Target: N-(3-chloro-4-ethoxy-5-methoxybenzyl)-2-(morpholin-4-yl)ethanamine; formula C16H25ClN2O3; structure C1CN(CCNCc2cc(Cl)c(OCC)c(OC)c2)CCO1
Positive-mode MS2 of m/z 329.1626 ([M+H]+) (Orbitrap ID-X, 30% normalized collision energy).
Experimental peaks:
30-100%: m/z 171.021 [C8H8ClO2+]	199.052 [C10H12ClO2+]
5-30%: m/z 114.091 [C6H12NO+]
